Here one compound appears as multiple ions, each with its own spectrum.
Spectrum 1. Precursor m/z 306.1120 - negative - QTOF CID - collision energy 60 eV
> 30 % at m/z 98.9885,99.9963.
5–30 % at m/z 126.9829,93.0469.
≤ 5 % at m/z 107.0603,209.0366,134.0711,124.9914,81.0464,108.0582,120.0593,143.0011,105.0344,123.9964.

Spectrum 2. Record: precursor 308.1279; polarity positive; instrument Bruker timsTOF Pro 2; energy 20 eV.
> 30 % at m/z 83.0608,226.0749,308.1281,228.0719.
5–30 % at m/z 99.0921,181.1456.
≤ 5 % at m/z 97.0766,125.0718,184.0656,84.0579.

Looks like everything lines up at 307.1193 from 306.1120 as [M-H]-; 307.1206 from 308.1279 as [M+H]+ neutral.
Formula	C14H18ClN5O
Fragments	from the [M+H]+ precursor, 226.0749 C10H13ClN3O+, 181.1456 C9H17N4+, 99.0921 C5H11N2+, 97.0766 C5H9N2+, 83.0608 C4H7N2+
Name	4-(4-chloro-1H-pyrrole-2-carbonyl)-1-methyl-2-(1-methyl-1H-imidazol-2-yl)piperazine
Smiles	CN1CCN(C(=O)c2cc(Cl)c[nH]2)CC1c1nccn1C
